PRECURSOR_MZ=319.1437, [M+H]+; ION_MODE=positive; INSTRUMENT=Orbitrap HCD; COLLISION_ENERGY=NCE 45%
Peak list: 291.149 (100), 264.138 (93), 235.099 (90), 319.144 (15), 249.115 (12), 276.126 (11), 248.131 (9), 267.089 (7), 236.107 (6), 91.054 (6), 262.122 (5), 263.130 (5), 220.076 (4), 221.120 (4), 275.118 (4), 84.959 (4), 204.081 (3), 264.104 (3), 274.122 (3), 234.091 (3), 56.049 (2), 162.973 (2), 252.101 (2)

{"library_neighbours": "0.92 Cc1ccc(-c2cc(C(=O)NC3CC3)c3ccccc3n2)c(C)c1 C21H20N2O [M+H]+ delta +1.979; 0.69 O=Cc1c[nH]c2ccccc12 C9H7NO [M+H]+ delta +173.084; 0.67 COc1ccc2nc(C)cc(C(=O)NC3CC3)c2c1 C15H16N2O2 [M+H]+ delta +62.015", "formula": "C20H18N2O2", "fragments": "291.149 C19H19N2O+, 276.126 C18H16N2O+, 275.118 C18H15N2O+, 248.131 C17H16N2+, 236.107 C16H14NO+, 235.099 C16H13NO+, 220.076 C15H10NO+, 91.054 C7H7+", "smiles": "COc1cccc(-c2cc(C(=O)NC3CC3)c3ccccc3n2)c1"}
